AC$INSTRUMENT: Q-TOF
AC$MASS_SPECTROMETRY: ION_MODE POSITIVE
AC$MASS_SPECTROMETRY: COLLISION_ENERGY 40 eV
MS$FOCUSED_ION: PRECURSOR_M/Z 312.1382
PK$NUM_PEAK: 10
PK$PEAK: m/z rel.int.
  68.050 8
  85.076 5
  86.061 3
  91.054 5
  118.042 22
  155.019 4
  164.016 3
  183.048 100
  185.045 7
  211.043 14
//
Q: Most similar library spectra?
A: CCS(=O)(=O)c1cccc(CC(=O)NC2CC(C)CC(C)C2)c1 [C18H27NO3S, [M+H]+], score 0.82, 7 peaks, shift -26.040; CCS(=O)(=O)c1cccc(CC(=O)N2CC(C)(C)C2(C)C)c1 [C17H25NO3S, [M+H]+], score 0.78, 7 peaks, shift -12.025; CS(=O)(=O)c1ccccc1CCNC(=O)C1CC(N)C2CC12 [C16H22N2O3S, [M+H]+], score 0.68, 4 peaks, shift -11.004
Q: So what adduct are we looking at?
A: [M+NH4]+
Q: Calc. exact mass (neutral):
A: 294.1038
Q: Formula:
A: C14H18N2O3S
Q: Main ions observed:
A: 211.043 C10H11O3S+; 183.048 C9H11O2S+; 91.054 C7H7+; 86.061 C4H8NO+; 85.076 C4H9N2+; 68.050 C4H6N+
Q: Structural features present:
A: amide, sulfone, nitrile, benzene ring
Q: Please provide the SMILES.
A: CCS(=O)(=O)c1cccc(CC(=O)NC(C)CC#N)c1
Q: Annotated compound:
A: N-(1-cyanopropan-2-yl)-2-[3-(ethanesulfonyl)phenyl]acetamide
